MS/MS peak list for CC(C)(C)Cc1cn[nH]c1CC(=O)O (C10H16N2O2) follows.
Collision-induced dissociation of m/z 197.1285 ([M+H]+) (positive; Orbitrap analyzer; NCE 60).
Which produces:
95.0599 100
109.0756 21
68.0491 11
66.0335 8
54.0336 6
42.0337 3
